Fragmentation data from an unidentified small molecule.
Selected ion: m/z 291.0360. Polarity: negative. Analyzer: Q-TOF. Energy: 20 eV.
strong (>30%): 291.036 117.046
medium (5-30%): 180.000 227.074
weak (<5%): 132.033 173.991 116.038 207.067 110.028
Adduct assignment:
[M-H]-
Which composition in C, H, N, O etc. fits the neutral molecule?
C12H9FN4O2S
Compound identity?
N-(5-fluoropyridin-2-yl)-1H-pyrrolo[2,3-b]pyridine-3-sulfonamide
Proposed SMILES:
O=S(=O)(Nc1ccc(F)cn1)c1c[nH]c2ncccc12
